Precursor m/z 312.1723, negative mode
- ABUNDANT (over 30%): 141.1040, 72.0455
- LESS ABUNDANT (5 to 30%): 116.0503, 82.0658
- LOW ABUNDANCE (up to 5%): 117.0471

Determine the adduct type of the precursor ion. [M-H]-
Best-fit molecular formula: C18H23N3O2
Give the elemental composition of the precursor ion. C18H22N3O2-
MS2 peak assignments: 141.1040 C7H13N2O-, 116.0503 C8H6N-, 72.0455 C3H6NO-
Substructures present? amide; benzene ring; indole; piperidine
Proposed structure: C(CC(=O)N1CCCC(C(=O)NC)C1)c1c[nH]c2ccccc12
Compound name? 1-[3-(1H-indol-3-yl)propanoyl]-N-methylpiperidine-3-carboxamide
Which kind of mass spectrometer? Bruker timsTOF Pro 2
Collision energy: 60 eV
CCS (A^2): 168.8
